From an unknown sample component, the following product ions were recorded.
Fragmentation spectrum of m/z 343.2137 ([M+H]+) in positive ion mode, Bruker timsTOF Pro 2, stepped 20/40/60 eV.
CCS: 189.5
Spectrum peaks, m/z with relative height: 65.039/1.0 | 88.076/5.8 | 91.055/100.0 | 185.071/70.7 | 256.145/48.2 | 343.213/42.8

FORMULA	C19H26N4O2
GROUPS	amide, tertiary amine, benzene ring, morpholine, pyrazole
SMILES	CC(C)(CNC(=O)c1cnn(Cc2ccccc2)c1)N1CCOCC1
